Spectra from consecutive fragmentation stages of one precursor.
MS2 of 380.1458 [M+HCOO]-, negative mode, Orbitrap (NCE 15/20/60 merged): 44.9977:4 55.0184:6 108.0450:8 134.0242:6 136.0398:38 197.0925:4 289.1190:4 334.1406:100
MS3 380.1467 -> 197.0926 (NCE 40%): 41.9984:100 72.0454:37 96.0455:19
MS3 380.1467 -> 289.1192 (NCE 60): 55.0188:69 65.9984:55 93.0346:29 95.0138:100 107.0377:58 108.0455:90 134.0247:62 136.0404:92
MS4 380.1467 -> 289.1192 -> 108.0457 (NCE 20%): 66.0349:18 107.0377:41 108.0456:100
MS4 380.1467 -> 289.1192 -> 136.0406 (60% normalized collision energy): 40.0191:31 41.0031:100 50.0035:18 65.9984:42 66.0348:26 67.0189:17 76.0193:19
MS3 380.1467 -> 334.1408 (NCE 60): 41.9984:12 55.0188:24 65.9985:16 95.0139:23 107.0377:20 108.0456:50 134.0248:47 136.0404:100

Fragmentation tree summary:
C17H22N3O7- -(C8H9NO4)-> C9H13N2O3-
C17H22N3O7- -(C2H5NO3)-> C15H17N2O4- -(C9H11NO3)-> C6H6NO-
C17H22N3O7- -(C2H5NO3)-> C15H17N2O4- -(C8H11NO2)-> C7H6NO2-
C17H22N3O7- -(CH2O2)-> C16H20N3O5-
Predicted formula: C16H21N3O5
Structure, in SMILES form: CC(C(=O)Nc1ccc2c(c1)OCO2)N1CCCC(O)(C(N)=O)C1
